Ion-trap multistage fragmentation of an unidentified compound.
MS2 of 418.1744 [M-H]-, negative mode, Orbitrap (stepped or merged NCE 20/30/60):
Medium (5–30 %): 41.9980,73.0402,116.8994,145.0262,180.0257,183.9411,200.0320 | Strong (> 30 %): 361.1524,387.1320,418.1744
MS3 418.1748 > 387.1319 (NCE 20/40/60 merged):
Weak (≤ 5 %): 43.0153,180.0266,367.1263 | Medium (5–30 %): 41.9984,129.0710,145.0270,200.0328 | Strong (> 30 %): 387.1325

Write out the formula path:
C22H23F3N3O2- -(CH5N)-> C21H18F3N2O2-
1. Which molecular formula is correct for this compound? C22H24F3N3O2
2. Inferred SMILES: CNC(=O)N1CCCC(c2cccc(C(=O)NCc3ccc(C(F)(F)F)cc3)c2)C1
3. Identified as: N-METHYL-3-[3-({[4-(TRIFLUOROMETHYL)PHENYL]METHYL}CARBAMOYL)PHENYL]PIPERIDINE-1-CARBOXAMIDE
